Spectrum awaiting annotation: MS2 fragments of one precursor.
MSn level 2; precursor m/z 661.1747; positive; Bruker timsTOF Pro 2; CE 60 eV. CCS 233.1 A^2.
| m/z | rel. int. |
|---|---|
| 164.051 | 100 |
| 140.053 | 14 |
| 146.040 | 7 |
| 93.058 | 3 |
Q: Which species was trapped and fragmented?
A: [2M+H]+
Q: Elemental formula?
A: C17H15FN2O2S
Q: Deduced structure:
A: CSc1ccccc1NC(=O)C1CC(=O)Nc2cc(F)ccc21
